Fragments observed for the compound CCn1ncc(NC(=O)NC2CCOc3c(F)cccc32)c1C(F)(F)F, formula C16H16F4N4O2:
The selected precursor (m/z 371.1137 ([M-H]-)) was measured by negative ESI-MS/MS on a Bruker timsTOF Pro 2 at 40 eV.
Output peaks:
# m/z (Th),I(rel)
84.0262,4
91.0188,4
91.0307,22
111.0273,100
138.0358,5
149.0216,19
166.0677,38
178.0599,12
Collision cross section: 184.2
